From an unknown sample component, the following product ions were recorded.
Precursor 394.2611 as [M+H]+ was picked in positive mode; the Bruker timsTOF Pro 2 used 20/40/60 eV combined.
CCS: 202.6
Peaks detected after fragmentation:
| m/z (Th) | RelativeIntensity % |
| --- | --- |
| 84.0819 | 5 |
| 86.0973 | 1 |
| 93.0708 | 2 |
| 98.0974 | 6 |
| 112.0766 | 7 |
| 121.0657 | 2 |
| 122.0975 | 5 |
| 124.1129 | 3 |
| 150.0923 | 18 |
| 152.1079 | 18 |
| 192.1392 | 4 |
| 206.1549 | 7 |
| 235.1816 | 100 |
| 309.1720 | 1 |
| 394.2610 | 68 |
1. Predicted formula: C23H31N5O
2. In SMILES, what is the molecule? Cn1c(CN2CCC3(CC2)CC3C(=O)N2CCCCC2)nnc1-c1ccccc1
3. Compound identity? 6-[(4-methyl-5-phenyl-4H-1,2,4-triazol-3-yl)methyl]-1-(piperidine-1-carbonyl)-6-azaspiro[2.5]octane
